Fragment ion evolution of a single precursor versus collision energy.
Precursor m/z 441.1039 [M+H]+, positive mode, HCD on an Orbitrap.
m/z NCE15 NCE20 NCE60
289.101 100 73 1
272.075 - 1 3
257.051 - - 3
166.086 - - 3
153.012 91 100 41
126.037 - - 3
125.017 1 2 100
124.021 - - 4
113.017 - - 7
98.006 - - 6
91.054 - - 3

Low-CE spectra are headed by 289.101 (C15H17N2O2S+); high-CE spectra are headed by 125.017 (C5H5N2S+).
Label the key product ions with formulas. 289.101 C15H17N2O2S+; 153.012 C6H5N2OS+; 125.017 C5H5N2S+
Which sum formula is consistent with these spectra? C21H20N4O3S2
Which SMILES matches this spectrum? COc1cccc(C2CC(c3cccs3)=NN2C(=O)CSc2ncccn2)c1OC
